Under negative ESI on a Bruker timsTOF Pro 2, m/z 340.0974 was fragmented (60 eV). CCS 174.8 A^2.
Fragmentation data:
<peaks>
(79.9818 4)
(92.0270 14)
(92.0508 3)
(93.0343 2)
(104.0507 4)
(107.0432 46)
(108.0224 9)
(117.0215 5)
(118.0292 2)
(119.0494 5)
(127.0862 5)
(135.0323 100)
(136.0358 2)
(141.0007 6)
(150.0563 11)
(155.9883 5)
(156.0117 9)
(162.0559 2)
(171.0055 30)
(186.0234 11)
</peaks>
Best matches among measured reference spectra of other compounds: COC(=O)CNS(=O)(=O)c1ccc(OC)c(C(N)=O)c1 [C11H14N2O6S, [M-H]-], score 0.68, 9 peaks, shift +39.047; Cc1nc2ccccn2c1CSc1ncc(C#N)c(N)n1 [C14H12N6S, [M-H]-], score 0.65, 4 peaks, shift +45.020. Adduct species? [M-H]-. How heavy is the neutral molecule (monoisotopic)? 341.1045. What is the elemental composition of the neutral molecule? C14H19N3O5S. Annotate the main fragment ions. 186.0234 C7H8NO3S-, 150.0563 C8H8NO2-, 135.0323 C7H5NO2-. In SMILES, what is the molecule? COc1ccc(S(=O)(=O)NC2CCCCNC2=O)cc1C(N)=O. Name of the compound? 2-methoxy-5-[(2-oxoazepan-3-yl)sulfamoyl]benzamide.
